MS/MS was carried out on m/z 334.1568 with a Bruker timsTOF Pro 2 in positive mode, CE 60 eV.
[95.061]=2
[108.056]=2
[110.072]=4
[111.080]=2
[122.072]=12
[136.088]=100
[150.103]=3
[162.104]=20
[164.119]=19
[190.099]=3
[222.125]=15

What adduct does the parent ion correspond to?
[M+H]+
Possible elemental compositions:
C8H22F2N7O3P (+1.6 ppm), C17H20FN3O3 (+2.0 ppm), C15H22F3N3S (+2.6 ppm), C14H27ClF3NS (-2.9 ppm), C12H26F2NO5P (-6.4 ppm); 47 CHNOPSFCl formulas within 10 ppm
Chemical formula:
C17H20FN3O3
Major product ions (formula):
122.072 C6H8N3+; 110.072 C5H8N3+
What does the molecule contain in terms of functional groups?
ester, methoxy, benzene ring, aryl fluoride
Structure, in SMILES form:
C1Cn2c(nnc2C(C)Oc2ccccc2F)CCC1C(=O)OC
